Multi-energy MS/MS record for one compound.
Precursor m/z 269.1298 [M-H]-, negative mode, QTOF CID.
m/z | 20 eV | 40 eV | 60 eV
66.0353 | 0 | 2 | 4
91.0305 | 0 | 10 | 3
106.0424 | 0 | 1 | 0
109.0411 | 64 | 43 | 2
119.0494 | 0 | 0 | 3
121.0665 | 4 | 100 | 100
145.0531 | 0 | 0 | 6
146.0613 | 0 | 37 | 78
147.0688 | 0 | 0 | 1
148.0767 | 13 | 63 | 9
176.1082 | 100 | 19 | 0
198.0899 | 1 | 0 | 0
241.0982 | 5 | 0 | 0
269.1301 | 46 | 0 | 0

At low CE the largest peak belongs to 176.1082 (C11H14NO-); by high CE, 121.0665 (C8H9O-) is largest.
fragments	176.1082 C11H14NO-; 148.0767 C9H10NO-; 146.0613 C9H8NO-; 121.0665 C8H9O-; 109.0411 C5H5N2O-
formula	C16H18N2O2
smiles	Cc1cc(C)c2c(c1)C(NC(=O)c1ccc[nH]1)CCO2
name	N-(6,8-dimethyl-3,4-dihydro-2H-1-benzopyran-4-yl)-1H-pyrrole-2-carboxamide
